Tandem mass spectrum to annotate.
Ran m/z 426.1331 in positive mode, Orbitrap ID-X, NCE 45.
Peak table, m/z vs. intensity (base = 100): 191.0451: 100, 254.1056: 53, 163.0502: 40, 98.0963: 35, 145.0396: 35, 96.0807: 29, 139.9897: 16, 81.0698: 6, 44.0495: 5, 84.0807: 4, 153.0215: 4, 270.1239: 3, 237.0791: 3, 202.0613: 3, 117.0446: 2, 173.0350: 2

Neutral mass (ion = [M+H]+): 426.1331 - 1.0073 = 425.1258 Da.
Formula: C21H20ClN5O3, +0.8 ppm, RDBE 14 (one of 100 candidates at 5 ppm).
Fragment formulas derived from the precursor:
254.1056 C12H17ClN3O+, loss of C9H4N2O2
145.0396 C8H5N2O+, loss of C13H16ClN3O2
139.9897 C6H3ClNO+, loss of C15H18N4O2
98.0963 C6H12N+, loss of C15H9ClN4O3
96.0807 C6H10N+, loss of C15H11ClN4O3
What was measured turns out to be O=C(NCC1CCCN(C(=O)c2n[nH]c3ccccc3c2=O)C1)c1ccncc1Cl, i.e. C21H20ClN5O3.
